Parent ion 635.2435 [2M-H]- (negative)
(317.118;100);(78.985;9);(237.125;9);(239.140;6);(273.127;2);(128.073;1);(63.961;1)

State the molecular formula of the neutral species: C13H22N2O5S
Fragment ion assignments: 317.118 C13H21N2O5S-; 237.125 C12H17N2O3-; 78.985 CH3O2S-
Which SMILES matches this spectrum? CS(=O)(=O)N1CCCCC1C(=O)N1CCCC(C(=O)O)C1
Instrument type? Bruker timsTOF Pro 2
Collision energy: stepped 20/40/60 eV
Collision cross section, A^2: 240.5
